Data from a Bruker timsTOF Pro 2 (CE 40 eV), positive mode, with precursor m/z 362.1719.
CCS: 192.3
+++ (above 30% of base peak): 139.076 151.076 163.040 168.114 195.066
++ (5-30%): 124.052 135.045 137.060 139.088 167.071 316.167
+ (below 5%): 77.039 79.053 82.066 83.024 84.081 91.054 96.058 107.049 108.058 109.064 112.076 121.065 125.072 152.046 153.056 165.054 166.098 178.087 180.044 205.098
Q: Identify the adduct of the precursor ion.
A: [M+H]+
Q: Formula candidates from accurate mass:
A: C18H23N3O5 (+2.4 ppm), C13H24ClN7O3 (+4.7 ppm), C11H23F4N7S (-7.1 ppm), C13H21F2N7O3 (-7.7 ppm); 63 CHNOPSFCl formulas within 10 ppm
Q: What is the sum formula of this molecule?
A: C18H23N3O5
Q: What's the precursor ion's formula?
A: C18H24N3O5+
Q: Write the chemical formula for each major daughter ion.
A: 195.066 C10H11O4+; 151.076 C9H11O2+; 139.076 C8H11O2+
Q: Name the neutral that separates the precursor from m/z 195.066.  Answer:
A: C8H13N3O
Q: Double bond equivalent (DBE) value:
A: 9
Q: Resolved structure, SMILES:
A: COc1cc(OC)cc(C(C(=O)O)N2CCCC(c3nc(C)no3)C2)c1
